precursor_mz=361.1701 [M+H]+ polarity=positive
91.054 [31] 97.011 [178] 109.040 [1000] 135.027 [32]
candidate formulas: C15H25FN4O3S (-0.9 ppm), C18H24N4O2S (+2.3 ppm), C12H26F2N4O4S (-4.1 ppm), C20H22F2N2O2 (-5.9 ppm), C17H28O6S (+6.0 ppm); 73 CHNOPSFCl formulas within 10 ppm
formula: C18H24N4O2S
fragments: 135.027 C8H7S+; 109.040 C5H5N2O+; 97.011 C5H5S+
smiles: Cn1cc(C(=O)NC2CCN(C(=O)CCCc3cccs3)CC2)cn1
instrument: Bruker timsTOF Pro 2
collision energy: 60 eV
ccs: 189.0
